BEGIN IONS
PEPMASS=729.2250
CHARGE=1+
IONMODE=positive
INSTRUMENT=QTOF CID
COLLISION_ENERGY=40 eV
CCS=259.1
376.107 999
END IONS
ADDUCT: [2M+Na]+
NEUTRAL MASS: 353.1176
FORMULA: C19H16FN3O3
